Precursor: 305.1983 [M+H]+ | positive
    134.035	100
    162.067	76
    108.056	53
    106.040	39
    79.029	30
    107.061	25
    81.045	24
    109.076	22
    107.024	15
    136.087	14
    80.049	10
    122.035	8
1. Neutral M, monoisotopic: 304.1899
2. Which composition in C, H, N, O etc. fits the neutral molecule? C16H24N4O2
3. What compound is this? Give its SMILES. COCCC1(CNC(=O)Nc2cnc(C3CC3)nc2)CCC1
4. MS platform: Bruker timsTOF Pro 2
5. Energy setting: 60 eV
6. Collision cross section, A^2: 180.1
